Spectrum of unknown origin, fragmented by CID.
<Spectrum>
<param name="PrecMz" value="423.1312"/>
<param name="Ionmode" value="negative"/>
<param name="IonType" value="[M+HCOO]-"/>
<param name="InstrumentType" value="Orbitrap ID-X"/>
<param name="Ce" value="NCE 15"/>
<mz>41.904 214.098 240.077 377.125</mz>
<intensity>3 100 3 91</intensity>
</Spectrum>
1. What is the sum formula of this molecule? C20H18N4O4
2. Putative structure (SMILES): O=C(Nc1ccc2c(c1)OCO2)Nc1ccc2nc3n(c(=O)c2c1)CCCC3
3. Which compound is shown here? 3-(2H-1,3-BENZODIOXOL-5-YL)-1-{11-OXO-6H,7H,8H,9H,11H-PYRIDO[2,1-B]QUINAZOLIN-2-YL}UREA
